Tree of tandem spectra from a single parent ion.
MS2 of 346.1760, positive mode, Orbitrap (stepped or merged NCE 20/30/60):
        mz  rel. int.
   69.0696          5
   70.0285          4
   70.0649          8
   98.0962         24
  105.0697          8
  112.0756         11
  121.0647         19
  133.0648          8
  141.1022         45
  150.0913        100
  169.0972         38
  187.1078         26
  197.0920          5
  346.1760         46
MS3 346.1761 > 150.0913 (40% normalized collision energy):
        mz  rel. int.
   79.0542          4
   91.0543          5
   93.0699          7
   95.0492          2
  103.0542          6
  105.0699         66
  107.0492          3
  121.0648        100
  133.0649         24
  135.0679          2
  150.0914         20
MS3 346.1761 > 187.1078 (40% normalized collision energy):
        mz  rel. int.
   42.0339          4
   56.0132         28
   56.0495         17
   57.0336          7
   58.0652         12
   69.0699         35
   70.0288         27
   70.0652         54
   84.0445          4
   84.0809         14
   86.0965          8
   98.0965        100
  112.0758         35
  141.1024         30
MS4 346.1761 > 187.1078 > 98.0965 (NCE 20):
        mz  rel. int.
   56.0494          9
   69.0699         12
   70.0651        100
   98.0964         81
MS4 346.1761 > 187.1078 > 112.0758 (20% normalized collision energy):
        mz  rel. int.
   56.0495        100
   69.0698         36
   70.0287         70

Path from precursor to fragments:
C18H24N3O4+ -(C9H12N2O3)-> C9H12NO+
1. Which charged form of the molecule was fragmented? [M+H]+
2. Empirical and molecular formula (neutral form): C18H23N3O4
3. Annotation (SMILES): C(=O)(CN1C(=O)NC(CC)(CC)C1=O)N1CCc2ccc(O)cc2C1
